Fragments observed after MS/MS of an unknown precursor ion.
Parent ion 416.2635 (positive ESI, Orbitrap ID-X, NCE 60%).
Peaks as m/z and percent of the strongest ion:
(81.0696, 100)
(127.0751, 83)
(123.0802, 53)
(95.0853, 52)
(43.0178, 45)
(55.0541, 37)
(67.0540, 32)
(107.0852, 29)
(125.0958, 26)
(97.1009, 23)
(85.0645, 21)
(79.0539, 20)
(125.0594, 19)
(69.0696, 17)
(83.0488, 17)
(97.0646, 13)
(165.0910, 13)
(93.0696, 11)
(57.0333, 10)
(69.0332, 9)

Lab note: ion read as [M+NH4]+, so M = 416.2635 - 18.0338 = 398.2297 Da.
Of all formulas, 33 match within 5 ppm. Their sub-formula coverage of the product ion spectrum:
C21H34O7 -2.0 ppm, 100%
C22H38O2S2 -4.1 ppm, 100%
C25H34O2S +4.3 ppm, 100%
Result: C21H34O7 (-2.0 ppm, RDBE 5). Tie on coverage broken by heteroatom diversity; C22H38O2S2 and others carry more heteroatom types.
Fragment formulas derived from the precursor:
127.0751 C7H11O2+, loss of C14H27NO5
123.0802 C8H11O+, loss of C13H27NO6
95.0853 C7H11+, loss of C14H27NO7
81.0696 C6H9+, loss of C15H29NO7
43.0178 C2H3O+, loss of C19H35NO6
Structure: CCC(CC1CCC(C(C)C(=O)O)O1)OC(=O)C(C)C1CCC(CC(C)=O)O1 (C21H34O7).
Any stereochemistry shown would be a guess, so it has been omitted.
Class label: Organic acids and derivatives > Carboxylic acids and derivatives > Dicarboxylic acids and derivatives
